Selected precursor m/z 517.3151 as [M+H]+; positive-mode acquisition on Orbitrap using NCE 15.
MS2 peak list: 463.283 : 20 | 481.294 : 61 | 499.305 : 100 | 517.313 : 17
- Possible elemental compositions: C23H47ClF2N4O2S (+0.4 ppm), C31H45FO3S (+0.9 ppm), C20H46Cl2N8O3 (+1.6 ppm), C30H44O7 (-1.7 ppm), C23H50ClN2O6P (-3.3 ppm); 78 CHNOPSFCl formulas within 5 ppm
- What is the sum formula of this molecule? C30H44O7
- Determine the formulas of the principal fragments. 499.305 C30H43O6+; 481.294 C30H41O5+; 463.283 C30H39O4+
- NEUTRAL_LOSSES: H2O (water) to 499.305; H4O2 (two waters) to 481.294
- Biosynthetic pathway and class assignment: Terpenoids > Triterpenoids > Lanostane, Tirucallane and Euphane triterpenoids
- SMILES: C(=O)(CC(C)C(=O)O)CC(C)C1CC(=O)C2(C)C3=C(C(=O)CC12C)C1(C)CCC(O)C(C)(C)C1CC3O
- Name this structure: Ganoderic acid B
